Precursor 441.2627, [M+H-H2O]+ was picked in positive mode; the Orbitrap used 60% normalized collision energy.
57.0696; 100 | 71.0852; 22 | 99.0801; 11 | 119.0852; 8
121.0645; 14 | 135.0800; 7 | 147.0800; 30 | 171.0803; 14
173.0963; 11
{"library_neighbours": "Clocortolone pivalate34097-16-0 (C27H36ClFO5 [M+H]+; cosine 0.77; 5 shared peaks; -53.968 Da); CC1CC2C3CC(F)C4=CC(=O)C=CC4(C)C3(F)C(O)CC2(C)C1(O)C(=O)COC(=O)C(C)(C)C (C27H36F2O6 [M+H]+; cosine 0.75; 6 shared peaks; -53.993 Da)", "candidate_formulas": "C20H41ClF2N4OS (+0.5 ppm), C27H38O6 (-1.9 ppm), C23H34F4N4O (-1.9 ppm), C18H37F3N6O2S (+2.0 ppm); 54 CHNOPSFCl formulas within 5 ppm", "formula": "C27H38O6", "precursor_ion": "C27H37O5+", "fragments": "171.0803 C12H11O+, 147.0800 C10H11O+, 121.0645 C8H9O+, 71.0852 C5H11+, 57.0696 C4H9+", "diagnostic_ions": "57.0696 = butyl cation", "class": "Steroids and steroid derivatives / Pregnane steroids", "smiles": "C(C(=O)OCC(=O)C1(O)CCC2C3CCC4=CC(=O)C=CC4(C)C3C(O)CC21C)C(C)(C)C", "name": "prednisolone tebutate"}
